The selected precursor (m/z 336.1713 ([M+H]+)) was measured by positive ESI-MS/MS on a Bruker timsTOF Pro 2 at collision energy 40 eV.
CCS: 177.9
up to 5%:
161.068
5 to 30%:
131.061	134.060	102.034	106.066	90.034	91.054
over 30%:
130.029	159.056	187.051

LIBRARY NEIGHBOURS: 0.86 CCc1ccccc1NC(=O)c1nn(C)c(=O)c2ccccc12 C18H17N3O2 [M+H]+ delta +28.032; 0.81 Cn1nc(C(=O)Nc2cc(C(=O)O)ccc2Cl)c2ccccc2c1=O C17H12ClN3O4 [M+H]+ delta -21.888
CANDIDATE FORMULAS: C8H24F2N7O3P (-1.8 ppm), C20H21N3O2 (+1.9 ppm), C18H26NO3P (-3.0 ppm), C12H25F4N3OS (-4.2 ppm); 36 CHNOPSFCl formulas within 10 ppm
FORMULA: C20H21N3O2
FRAGMENTS: 187.051 C10H7N2O2+, 159.056 C9H7N2O+, 134.060 C8H8NO+, 131.061 C8H7N2+, 130.029 C8H4NO+
SMILES: Cc1ccccc1N(C(=O)c1nn(C)c(=O)c2ccccc12)C(C)C
NAME: 3-methyl-N-(2-methylphenyl)-4-oxo-N-(propan-2-yl)-3,4-dihydrophthalazine-1-carboxamide
